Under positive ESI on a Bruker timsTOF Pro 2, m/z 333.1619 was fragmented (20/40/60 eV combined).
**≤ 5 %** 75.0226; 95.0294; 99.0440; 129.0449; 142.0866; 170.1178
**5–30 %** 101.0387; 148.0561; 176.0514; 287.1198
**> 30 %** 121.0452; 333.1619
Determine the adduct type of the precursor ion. [M+H]+. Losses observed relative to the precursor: C2H6O (ethanol) to 287.1198. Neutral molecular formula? C18H21FN2O3. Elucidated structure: CCOC(=O)C1CCN(Cc2coc(-c3ccc(F)cc3)n2)CC1. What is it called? ethyl 1-{[2-(4-fluorophenyl)-1,3-oxazol-4-yl]methyl}piperidine-4-carboxylate.
